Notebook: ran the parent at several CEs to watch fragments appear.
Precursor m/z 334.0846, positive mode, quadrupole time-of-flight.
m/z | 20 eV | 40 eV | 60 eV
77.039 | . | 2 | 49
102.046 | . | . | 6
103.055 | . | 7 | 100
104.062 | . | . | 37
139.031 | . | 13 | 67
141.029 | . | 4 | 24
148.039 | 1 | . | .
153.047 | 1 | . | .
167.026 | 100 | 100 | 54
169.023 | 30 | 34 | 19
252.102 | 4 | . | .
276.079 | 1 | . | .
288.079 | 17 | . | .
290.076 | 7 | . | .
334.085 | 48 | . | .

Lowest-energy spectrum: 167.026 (C9H8ClO+) on top. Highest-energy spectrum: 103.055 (C8H7+) on top.
1. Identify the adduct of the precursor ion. [M+H]+
2. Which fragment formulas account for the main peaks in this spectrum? 288.079 C16H15ClNO2+; 167.026 C9H8ClO+; 139.031 C8H8Cl+; 104.062 C8H8+; 103.055 C8H7+; 77.039 C6H5+
3. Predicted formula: C17H16ClNO4
4. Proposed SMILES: Cc1cc(Cl)c(C(=O)Nc2cccc(OCC(=O)O)c2)cc1C
5. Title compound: 2-[3-(2-chloro-4,5-dimethylbenzamido)phenoxy]acetic acid
